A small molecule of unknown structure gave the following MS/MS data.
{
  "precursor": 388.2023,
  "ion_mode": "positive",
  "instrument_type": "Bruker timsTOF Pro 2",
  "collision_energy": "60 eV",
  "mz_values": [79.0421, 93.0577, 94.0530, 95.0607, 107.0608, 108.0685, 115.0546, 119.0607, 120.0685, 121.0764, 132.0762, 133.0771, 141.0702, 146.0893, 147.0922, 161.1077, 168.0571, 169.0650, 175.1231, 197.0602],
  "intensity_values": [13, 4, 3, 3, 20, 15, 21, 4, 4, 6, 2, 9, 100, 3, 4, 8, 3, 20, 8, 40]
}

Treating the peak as [M+H]+ leaves a neutral of 388.2023 - 1.0073 = 387.1950 Da.
Mass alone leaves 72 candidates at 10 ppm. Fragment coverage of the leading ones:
C24H25N3O2 +0.9 ppm, 95%
C14H23F2N9O2 +1.9 ppm, 81%
C21H26FN3O3 -2.1 ppm, 95%
C19H25F4N3O +4.3 ppm, 74%
C17H22FN9O +4.9 ppm, 81%
Equal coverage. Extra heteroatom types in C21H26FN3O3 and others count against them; C24H25N3O2 stands (+0.9 ppm, RDBE 14).
Peak-by-peak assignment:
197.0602 C13H9O2+, loss of C11H17N3
175.1231 C11H15N2+, loss of C13H11NO2
169.0650 C12H9O+, loss of C12H17N3O
161.1077 C10H13N2+, loss of C14H13NO2
141.0702 C11H9+, loss of C13H17N3O2
133.0771 C8H9N2+, loss of C16H17NO2
108.0685 C6H8N2+, loss of C18H18NO2
107.0608 C6H7N2+, loss of C18H19NO2
79.0421 C5H5N+, loss of C19H21N2O2
Taken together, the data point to 3-phenoxy-N-{[1-(pyridin-4-yl)piperidin-4-yl]methyl}benzamide (C24H25N3O2; c1c(Oc2ccccc2)cccc1C(=O)NCC1CCN(c2ccncc2)CC1).
